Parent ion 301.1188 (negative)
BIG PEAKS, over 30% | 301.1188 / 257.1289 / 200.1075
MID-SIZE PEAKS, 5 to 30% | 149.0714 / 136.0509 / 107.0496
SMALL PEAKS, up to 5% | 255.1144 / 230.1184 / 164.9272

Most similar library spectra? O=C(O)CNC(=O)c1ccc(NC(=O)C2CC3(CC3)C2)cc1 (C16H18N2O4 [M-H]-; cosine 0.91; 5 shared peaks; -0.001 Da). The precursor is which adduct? [M-H]-. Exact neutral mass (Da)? 302.1267. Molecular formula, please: C16H18N2O4. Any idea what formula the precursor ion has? C16H17N2O4-. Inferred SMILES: O=C(O)CNC(=O)c1ccc(NC(=O)CC2C=CCC2)cc1. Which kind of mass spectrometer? Orbitrap ID-X. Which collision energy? 20% (normalized).
